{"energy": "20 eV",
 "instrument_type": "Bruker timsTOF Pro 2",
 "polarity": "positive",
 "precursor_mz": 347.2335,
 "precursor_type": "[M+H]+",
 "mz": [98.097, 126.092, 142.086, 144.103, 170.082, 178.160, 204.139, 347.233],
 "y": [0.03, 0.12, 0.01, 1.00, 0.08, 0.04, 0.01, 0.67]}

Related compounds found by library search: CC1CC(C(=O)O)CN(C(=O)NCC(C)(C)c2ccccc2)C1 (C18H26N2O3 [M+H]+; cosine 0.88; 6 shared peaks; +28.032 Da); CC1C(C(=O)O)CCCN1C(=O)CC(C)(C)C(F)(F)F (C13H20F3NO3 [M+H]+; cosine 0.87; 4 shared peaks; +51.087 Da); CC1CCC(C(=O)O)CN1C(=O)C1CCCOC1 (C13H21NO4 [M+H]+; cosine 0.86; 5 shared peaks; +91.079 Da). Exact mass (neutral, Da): 346.2256. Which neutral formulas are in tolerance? C20H30N2O3 (+1.7 ppm), C19H35ClO3 (-3.6 ppm), C20H30F4 (-6.2 ppm), C20H33ClF2 (+6.8 ppm); 20 CHNOPSFCl formulas within 10 ppm. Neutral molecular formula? C20H30N2O3. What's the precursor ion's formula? C20H31N2O3+. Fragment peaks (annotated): 178.160 C12H20N+; 170.082 C8H12NO3+; 144.103 C7H14NO2+; 126.092 C7H12NO+. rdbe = 7. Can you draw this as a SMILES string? CC(C)C(CNC(=O)N1CCC(C(=O)O)C(C)C1)Cc1ccccc1. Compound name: 1-[(2-benzyl-3-methylbutyl)carbamoyl]-3-methylpiperidine-4-carboxylic acid.
